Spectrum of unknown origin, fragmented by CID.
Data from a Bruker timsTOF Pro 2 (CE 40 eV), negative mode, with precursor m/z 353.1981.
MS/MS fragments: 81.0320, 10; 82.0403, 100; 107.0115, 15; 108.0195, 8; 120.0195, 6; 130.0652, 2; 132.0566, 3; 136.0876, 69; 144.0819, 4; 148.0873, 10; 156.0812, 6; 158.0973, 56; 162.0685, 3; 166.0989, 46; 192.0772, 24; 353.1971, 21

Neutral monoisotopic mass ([M-H]-): 353.1981 + 1.0073 = 354.2054 Da
Candidates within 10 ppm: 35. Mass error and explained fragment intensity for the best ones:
C20H26N4O2 -0.6 ppm, 100%
C15H27ClN8 +1.9 ppm, 96%
C17H27FN4O3 -3.8 ppm, 100%
C13H23FN10O +3.8 ppm, 99%
Equal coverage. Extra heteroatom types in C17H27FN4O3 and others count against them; C20H26N4O2 stands (-0.6 ppm, RDBE 10).
Proposed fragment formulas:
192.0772 C9H10N3O2-, loss of C11H15N
166.0989 C8H12N3O-, loss of C12H13NO
158.0973 C11H12N-, loss of C9H13N3O2
148.0873 C8H10N3-, loss of C12H15NO2
136.0876 C7H10N3-, loss of C13H15NO2
108.0195 C4H2N3O-, loss of C16H23NO
82.0403 C3H4N3-, loss of C17H21NO2
Fragment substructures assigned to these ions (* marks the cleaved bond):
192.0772 *C(=O)Nc1ccnn1CC1CCOC1
166.0989 *Nc1ccnn1CC1CCOC1
158.0973 *N1CCc2cc(C)cc(C)c2C1
108.0195 *C(=O)Nc1ccnn1*
In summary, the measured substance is Cc1cc(C)c2c(c1)CCN(C(=O)Nc1ccnn1CC1CCOC1)C2, of composition C20H26N4O2.
